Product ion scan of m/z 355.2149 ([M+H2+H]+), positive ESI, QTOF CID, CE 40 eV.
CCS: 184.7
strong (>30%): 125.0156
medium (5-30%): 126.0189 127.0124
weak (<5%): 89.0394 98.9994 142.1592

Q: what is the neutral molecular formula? C19H29ClN2O2. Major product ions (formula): 125.0156 C7H6Cl+. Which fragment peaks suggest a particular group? 125.0156 = chlorobenzyl. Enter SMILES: CCN(Cc1ccccc1Cl)C(=O)NCC1CCOC1C(C)(C)C.
